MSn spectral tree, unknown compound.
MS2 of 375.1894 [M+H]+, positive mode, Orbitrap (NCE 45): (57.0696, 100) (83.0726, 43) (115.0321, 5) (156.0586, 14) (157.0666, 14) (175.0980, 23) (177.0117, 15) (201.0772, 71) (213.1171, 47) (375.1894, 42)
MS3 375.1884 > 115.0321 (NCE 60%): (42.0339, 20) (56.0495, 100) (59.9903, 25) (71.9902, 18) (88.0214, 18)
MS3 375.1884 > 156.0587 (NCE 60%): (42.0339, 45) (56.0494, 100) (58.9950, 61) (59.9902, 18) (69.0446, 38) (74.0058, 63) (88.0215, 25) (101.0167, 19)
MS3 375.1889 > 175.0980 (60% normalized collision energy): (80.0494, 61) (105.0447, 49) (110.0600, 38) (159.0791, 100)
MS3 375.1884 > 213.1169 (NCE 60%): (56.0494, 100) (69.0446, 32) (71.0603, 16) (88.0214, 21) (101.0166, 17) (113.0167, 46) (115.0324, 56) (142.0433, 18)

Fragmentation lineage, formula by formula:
C16H31N4O2S2+ -(C12H24N2O2S)-> C4H7N2S+
C16H31N4O2S2+ -(C10H21NO2S)-> C6H10N3S+
C16H31N4O2S2+ -(C7H14O2S)-> C9H17N4S+
- Formula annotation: C16H30N4O2S2
- Can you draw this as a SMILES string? CCc1nsc(N2CCCN(S(=O)(=O)CCCC(C)(C)C)CC2)n1
